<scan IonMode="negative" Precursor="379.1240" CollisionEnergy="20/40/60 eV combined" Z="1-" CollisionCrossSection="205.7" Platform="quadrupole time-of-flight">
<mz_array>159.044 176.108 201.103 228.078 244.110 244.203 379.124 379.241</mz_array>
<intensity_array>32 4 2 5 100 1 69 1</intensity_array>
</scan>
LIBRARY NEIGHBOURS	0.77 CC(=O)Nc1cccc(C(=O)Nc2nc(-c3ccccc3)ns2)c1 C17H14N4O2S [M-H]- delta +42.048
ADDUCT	[M-H]-
CANDIDATE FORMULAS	C20H20N4O2S (+1.5 ppm), C15H24O11 (-1.5 ppm), C11H19F2N8O3P (+7.1 ppm); 134 CHNOPSFCl formulas within 10 ppm
FORMULA	C20H20N4O2S
FRAGMENTS	176.108 C11H14NO-
RDBE	13
SMILES	CC(C)(C)C(=O)Nc1cccc(C(=O)Nc2nc(-c3ccccc3)ns2)c1
